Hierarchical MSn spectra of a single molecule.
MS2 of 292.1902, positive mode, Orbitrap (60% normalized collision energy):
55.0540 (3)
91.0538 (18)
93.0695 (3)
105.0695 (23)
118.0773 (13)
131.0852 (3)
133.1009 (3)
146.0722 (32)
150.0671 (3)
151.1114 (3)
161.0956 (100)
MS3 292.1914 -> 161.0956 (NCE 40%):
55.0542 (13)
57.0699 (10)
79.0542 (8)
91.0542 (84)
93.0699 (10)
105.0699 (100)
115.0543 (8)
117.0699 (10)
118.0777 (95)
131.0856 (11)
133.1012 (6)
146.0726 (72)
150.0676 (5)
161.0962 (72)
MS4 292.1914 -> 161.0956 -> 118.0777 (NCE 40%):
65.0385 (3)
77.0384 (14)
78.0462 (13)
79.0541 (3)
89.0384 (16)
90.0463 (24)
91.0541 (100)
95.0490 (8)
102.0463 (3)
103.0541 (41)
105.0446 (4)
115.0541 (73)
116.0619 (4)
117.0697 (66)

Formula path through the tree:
C17H26NO3+ -(C6H13NO2)-> C11H13O+ -(C2H3O)-> C9H10+
1. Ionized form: [M+H]+
2. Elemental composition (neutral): C17H25NO3
3. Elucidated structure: CC(C)CC(NC(=O)c1ccc(C(C)(C)C)cc1)C(=O)O
